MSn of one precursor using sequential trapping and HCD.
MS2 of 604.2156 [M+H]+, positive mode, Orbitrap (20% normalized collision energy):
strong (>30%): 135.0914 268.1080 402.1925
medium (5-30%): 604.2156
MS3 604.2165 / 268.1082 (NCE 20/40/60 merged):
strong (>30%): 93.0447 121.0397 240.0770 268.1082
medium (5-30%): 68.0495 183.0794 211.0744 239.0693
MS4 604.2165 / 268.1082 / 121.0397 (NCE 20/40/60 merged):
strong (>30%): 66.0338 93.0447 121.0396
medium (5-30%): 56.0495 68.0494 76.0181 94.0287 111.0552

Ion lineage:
C32H29F3N5O4+, minus C17H15F3N2O2 gives C15H14N3O2+
formula	C32H28F3N5O4
smiles	CCOc1ccc(-n2c(C(C)N(Cc3cccnc3)C(=O)Cc3ccc(OC(F)(F)F)cc3)nc3ncccc3c2=O)cc1
